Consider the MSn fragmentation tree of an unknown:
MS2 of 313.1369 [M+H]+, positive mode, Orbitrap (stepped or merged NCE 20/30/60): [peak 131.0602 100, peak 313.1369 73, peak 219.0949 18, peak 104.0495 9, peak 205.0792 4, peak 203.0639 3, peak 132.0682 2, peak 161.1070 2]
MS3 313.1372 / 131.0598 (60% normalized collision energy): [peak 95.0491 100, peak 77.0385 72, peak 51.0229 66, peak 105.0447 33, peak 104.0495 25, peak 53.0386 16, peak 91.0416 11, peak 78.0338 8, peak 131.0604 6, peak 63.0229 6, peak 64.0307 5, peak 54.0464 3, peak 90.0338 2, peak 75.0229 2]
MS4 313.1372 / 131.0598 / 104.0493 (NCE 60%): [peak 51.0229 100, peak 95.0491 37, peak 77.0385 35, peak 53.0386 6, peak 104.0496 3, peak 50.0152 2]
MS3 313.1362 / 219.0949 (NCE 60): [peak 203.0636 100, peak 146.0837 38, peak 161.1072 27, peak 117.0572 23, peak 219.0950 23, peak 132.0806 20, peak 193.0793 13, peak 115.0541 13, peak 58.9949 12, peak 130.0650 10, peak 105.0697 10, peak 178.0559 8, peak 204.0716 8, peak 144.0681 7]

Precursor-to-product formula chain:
C18H21N2OS+, minus C10H14OS gives C8H7N2+, minus CHN gives C7H6N+
FORMULA: C18H20N2OS
SMILES: Cc1cccc(OCCCSCc2nc3ccccc3[nH]2)c1
